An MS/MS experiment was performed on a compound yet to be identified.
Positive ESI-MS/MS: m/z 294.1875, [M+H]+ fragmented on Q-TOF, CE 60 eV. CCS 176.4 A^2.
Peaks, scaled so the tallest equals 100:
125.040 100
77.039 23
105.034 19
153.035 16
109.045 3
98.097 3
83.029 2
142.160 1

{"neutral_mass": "293.1791", "precursor_ion": "C17H25FNO2+", "fragments": "125.040 C7H6FO+; 105.034 C7H5O+; 77.039 C6H5+", "diagnostic_ions": "109.045 = fluorobenzyl, 105.034 = benzoyl, 77.039 = phenyl", "formula": "C17H24FNO2", "rdbe": "6", "groups": "carboxylic acid; tertiary amine; benzene ring; piperidine; aryl fluoride", "smiles": "CC(C)C1(C)CCN(Cc2ccc(C(=O)O)c(F)c2)CC1"}
